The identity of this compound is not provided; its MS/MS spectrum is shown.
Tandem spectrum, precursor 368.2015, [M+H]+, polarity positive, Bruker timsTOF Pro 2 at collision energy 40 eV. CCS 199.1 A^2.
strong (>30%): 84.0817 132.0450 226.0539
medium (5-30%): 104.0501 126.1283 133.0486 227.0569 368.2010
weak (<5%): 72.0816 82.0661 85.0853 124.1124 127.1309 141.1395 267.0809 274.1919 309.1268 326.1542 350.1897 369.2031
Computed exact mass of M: 367.1930
Give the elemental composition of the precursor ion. C18H30N3O3S+
Fragmentation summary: 226.0539 C10H12NO3S+; 132.0450 C8H6NO+; 84.0817 C5H10N+
Ion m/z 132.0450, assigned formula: C8H6NO+
Lost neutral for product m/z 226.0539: C8H18N2
What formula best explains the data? C18H29N3O3S
Rings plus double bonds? 6
Functional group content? amide; tertiary amine; sulfonamide; benzene ring; pyrrolidine
Structure, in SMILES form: CCS(=O)(=O)NCc1ccc(C(=O)NC2CN(C(C)C)CC2C)cc1
Can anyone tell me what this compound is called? 4-(ethanesulfonamidomethyl)-N-[4-methyl-1-(propan-2-yl)pyrrolidin-3-yl]benzamide
